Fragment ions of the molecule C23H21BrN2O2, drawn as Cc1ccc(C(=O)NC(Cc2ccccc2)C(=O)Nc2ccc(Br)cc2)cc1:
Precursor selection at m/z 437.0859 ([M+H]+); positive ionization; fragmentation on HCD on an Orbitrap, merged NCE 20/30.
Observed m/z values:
119.0487 65 C8H7O+
238.1225 100 C16H16NO+
266.1172 24 C17H16NO2+
